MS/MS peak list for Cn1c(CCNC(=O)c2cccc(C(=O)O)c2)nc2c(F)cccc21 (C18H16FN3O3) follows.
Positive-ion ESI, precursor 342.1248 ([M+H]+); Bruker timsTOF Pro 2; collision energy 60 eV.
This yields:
83.0297 ... 6; 110.0408 ... 15; 121.0292 ... 10; 124.0560 ... 6; 136.0438 ... 4; 137.0515 ... 11; 149.0240 ... 6; 149.0514 ... 17; 150.0593 ... 8; 151.0673 ... 13; 157.0763 ... 7; 161.0515 ... 6; 162.0592 ... 10; 176.0749 ... 4; 177.0828 ... 100
CCS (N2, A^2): 181.3
